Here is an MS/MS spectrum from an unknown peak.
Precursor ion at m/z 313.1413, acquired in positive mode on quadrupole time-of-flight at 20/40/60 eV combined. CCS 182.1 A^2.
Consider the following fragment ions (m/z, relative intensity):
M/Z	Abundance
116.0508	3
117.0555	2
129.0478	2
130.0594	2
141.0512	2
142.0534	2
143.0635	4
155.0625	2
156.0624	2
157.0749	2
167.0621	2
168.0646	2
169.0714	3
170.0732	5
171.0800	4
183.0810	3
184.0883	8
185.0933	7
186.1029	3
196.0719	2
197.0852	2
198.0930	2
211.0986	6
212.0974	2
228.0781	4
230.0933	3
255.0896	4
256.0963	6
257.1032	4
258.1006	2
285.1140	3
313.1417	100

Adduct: [M+H]+
Formula: C15H16N6O2
Groups: carboxylic acid, pyridine, pyrazole
Smiles: CCn1nncc1C=Cc1cc(C(=O)O)c2c(C)nn(C)c2n1
